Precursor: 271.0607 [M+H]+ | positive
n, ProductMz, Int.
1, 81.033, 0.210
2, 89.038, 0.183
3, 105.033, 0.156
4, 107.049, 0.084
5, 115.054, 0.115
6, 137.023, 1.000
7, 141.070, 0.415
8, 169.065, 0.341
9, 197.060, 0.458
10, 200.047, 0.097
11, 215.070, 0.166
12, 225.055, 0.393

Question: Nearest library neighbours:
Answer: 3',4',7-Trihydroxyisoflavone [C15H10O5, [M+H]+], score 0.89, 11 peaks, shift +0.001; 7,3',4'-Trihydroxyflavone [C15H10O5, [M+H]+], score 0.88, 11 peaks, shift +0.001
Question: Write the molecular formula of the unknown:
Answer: C15H10O5
Question: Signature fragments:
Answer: 105.033 = benzoyl
Question: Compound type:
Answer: Phenylpropanoids and polyketides > Aurone flavonoids
Question: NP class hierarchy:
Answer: Shikimates and Phenylpropanoids / Flavonoids / Aurones
Question: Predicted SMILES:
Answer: O=C1C(=Cc2ccc(O)c(O)c2)Oc2cc(O)ccc21
Question: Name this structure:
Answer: Sulfuretin
Question: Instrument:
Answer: Orbitrap ID-X
Question: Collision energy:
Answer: NCE 60%
